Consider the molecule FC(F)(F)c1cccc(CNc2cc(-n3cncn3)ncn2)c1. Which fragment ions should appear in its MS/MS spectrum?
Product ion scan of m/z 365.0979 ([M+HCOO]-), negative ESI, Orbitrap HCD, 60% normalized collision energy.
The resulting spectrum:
(44.998,0.05) (64.006,0.03) (65.014,0.07) (68.025,1.00)[C2H2N3-] (92.025,0.08)[C4H2N3-] (105.033,0.09) (119.036,0.35) (133.039,0.09) (145.026,0.32) (146.046,0.19)[C6H4N5-] (159.042,0.28)[C6H3N6-] (250.058,0.03)[C12H7F3N3-] (263.054,0.05) (272.074,0.04) (292.081,0.19) (319.091,0.25)[C14H10F3N6-]
